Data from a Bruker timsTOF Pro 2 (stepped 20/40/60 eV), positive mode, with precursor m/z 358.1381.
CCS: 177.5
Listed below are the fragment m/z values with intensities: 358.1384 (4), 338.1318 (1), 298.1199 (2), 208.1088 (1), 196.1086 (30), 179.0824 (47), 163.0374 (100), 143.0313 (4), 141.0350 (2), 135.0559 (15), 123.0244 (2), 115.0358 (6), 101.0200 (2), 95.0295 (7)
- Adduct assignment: [M+H]+
- Elemental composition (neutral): C16H18F3N3O3
- Output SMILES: Cc1occ(C(F)(F)F)c1CNC(=O)c1n[nH]c2c1CC(C)OC2C
